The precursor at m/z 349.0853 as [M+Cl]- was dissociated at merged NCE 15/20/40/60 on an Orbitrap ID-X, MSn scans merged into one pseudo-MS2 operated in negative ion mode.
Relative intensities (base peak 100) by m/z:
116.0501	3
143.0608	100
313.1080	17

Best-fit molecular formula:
C19H14N4O
Which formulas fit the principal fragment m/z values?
313.1080 C19H13N4O-, 143.0608 C9H7N2-
Which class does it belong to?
Organoheterocyclic compounds > Quinolines and derivatives
Please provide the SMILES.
O=C(Nc1ccc2ncccc2c1)Nc1ccc2ncccc2c1
Which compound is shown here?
1,3-Di-6-quinolylurea
